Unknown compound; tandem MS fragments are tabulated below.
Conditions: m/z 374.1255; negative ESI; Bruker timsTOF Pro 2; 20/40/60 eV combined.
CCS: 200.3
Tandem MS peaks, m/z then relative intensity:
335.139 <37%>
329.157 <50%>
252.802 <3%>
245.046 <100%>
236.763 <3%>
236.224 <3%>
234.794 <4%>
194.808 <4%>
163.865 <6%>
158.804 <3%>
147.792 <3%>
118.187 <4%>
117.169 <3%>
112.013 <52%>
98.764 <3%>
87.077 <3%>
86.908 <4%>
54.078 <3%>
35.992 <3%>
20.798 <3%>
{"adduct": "[M-H]-", "formula": "C17H23F2NO4S", "smiles": "CCC(O)CCNC(=O)c1c(F)ccc(S(=O)(=O)C2CCCC2)c1F"}
